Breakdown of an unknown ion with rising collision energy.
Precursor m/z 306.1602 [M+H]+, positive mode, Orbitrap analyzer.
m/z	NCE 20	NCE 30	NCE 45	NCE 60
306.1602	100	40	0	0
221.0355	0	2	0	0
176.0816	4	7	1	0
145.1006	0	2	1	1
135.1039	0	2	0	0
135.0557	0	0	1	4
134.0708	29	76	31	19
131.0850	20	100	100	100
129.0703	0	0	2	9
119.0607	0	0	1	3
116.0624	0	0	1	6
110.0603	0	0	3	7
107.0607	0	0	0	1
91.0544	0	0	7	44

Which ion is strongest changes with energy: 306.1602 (C19H20N3O+) at the low end, 131.0850 (C10H11+) at the high end.
Annotate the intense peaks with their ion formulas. 134.0708 C7H8N3+, 131.0850 C10H11+, 91.0544 C7H7+. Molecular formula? C19H19N3O. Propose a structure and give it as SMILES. Cc1cccnc1-c1noc(CC2CCCc3ccccc32)n1.
